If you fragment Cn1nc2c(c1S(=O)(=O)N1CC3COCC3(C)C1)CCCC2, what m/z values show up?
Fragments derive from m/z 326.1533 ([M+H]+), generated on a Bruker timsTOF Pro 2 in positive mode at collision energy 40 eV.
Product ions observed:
strong (>30%): 93.045 [C5H5N2+] 94.066 [C6H8N+] 121.077 [C7H9N2+] 135.092 [C8H11N2+] 136.100 [C8H12N2+] 137.108 [C8H13N2+] 199.054 [C8H11N2O2S+] 326.155 [C15H24N3O3S+]
medium (5-30%): 81.058 [C5H7N+] 96.081 [C6H10N+] 97.065 [C6H9O+] 108.069 [C6H8N2+] 126.092 [C7H12NO+] 134.084 [C8H10N2+] 150.079 151.087 155.064 [C7H11N2S+] 181.044 [C8H9N2OS+] 201.070 [C8H13N2O2S+] 217.065
Collision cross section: 169.8
